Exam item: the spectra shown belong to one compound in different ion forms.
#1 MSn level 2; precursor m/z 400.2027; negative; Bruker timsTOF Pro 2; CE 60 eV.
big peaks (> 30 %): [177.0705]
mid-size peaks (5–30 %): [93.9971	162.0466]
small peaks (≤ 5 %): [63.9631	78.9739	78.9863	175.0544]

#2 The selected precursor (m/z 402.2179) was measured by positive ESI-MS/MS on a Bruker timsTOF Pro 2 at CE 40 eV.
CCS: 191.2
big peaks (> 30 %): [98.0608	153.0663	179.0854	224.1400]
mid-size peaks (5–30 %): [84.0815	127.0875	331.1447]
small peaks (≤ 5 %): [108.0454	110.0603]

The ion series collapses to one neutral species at 401.2100 from 400.2027 as [M-H]-; 401.2106 from 402.2179 as [M+H]+.
1. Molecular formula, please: C17H31N5O4S
2. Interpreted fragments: from the [M-H]- precursor, 177.0705 C6H13N2O2S-; 93.9971 CH4NO2S-; 78.9863 CH3O2S-
3. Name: 3-methanesulfonamido-N-[1-(pyrrolidine-1-carbonyl)piperidin-3-yl]piperidine-1-carboxamide
4. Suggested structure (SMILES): CS(=O)(=O)NC1CCCN(C(=O)NC2CCCN(C(=O)N3CCCC3)C2)C1
